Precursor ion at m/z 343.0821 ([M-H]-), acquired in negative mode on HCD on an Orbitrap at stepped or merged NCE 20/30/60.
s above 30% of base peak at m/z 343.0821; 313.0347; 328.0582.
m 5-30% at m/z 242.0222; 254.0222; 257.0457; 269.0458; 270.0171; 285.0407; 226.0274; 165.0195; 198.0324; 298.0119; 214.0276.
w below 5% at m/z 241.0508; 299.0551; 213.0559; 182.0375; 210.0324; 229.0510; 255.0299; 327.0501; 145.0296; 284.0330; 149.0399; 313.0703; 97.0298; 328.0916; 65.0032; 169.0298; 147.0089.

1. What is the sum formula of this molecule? C18H16O7
2. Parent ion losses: CH3 (a methyl radical) to 328.0582
3. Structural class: Phenylpropanoids and polyketides / Flavonoids
4. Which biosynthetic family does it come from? Shikimates and Phenylpropanoids > Flavonoids
5. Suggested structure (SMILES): COc1cc(O)c2c(=O)c(OC)c(-c3ccc(OC)c(O)c3)oc2c1
6. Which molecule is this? Ayanin
7. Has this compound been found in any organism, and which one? Melicope semecarpifolia, Kaempferia parviflora, Heliotropium chenopodiaceum and others
